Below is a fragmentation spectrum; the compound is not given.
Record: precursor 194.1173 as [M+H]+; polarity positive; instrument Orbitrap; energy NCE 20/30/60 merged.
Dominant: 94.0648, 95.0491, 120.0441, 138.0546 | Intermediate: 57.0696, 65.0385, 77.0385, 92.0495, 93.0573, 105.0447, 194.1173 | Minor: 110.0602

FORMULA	C11H15NO2
GROUPS	ester; aniline nitrogen; benzene ring
SMILES	CCCCOC(=O)c1ccc(N)cc1
NAME	Butyl 4-aminobenzoate
